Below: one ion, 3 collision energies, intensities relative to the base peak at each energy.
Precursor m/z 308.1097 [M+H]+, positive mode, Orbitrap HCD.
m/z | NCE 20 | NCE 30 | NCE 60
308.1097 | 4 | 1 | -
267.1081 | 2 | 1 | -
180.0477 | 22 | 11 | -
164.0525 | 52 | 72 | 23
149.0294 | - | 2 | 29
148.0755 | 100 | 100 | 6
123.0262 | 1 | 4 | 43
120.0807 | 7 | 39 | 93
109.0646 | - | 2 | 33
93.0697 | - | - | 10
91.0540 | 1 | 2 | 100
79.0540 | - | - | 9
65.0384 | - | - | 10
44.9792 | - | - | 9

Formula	C19H17NOS
Class	Benzenoids / Naphthalenes
Smiles	Cc1cccc(N(C)C(=S)Oc2ccc3ccccc3c2)c1
Name	tolnaftate
